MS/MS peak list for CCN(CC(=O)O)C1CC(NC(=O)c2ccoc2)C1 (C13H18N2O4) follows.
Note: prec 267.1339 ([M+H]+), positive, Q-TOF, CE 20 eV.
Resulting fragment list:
ms2:
  95.013: 100
  104.071: 9
  156.103: 33
  164.071: 88
  221.128: 33
  267.134: 95
Collision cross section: 158.6
